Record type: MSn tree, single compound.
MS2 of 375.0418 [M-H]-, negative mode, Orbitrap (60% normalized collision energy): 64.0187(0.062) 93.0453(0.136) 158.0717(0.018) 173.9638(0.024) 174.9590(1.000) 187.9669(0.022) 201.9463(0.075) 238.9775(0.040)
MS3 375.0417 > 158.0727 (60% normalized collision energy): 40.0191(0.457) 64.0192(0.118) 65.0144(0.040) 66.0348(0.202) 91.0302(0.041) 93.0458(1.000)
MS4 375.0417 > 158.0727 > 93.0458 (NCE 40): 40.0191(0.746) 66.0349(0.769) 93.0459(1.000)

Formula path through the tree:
C17H13Cl2N4O2- -(C8H5Cl2NO2)-> C9H8N3- -(C4H3N)-> C5H5N2-
Question: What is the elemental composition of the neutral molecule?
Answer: C17H14Cl2N4O2
Question: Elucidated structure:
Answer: c1(C(=O)Nc2cc(Cl)c(OC)c(Cl)c2)cnn(-c2ccccn2)c1C
